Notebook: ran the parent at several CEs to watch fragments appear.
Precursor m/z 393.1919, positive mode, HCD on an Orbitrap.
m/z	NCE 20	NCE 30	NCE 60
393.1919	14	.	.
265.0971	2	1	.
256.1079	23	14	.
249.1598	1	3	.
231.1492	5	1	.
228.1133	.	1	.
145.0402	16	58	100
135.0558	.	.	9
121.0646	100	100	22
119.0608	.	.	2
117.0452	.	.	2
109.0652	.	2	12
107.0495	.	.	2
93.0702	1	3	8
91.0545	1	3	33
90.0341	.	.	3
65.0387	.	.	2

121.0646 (C8H9O+) dominates at low energy and 145.0402 (C8H5N2O+) at high energy.
1. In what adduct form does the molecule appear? [M+H]+
2. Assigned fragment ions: 256.1079 C14H14N3O2+, 145.0402 C8H5N2O+, 121.0646 C8H9O+, 109.0652 C7H9O+, 91.0545 C7H7+
3. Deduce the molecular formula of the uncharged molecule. C22H24N4O3
4. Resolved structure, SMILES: COc1ccccc1CNC(=O)C1CCCN(C(=O)c2ccc3[nH]ncc3c2)C1
